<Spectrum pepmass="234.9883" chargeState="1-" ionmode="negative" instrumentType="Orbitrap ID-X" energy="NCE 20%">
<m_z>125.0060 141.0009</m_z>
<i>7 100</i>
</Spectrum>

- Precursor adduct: [M-H]-
- Neutral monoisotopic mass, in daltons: 235.9955
- What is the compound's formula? C8H6F2O4S
- Inferred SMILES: O=C(O)c1ccccc1S(=O)(=O)C(F)F
